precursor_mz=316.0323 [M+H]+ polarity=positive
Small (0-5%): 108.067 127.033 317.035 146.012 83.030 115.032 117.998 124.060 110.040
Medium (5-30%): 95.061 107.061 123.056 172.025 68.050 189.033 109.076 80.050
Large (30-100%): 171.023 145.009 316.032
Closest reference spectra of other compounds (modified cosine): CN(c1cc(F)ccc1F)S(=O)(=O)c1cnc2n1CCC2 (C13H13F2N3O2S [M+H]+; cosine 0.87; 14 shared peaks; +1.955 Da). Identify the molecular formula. C12H11ClFN3O2S. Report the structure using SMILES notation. O=S(=O)(Nc1ccc(F)c(Cl)c1)c1cnc2n1CCC2. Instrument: Bruker timsTOF Pro 2. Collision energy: stepped 20/40/60 eV. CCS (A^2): 168.3.
